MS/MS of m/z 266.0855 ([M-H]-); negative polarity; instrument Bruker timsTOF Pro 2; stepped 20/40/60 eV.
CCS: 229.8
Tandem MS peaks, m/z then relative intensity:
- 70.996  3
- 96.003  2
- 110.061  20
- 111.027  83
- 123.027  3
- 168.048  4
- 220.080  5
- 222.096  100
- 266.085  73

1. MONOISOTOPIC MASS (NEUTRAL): 267.0929
2. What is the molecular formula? C13H17NO3S
3. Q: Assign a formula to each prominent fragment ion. 222.096 C12H16NOS-, 220.080 C12H14NOS-, 168.048 C8H10NOS-, 111.027 C6H7S-, 110.061 C6H8NO-
4. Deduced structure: Cc1cc(C(=O)N2CCCCC2C(=O)O)sc1C
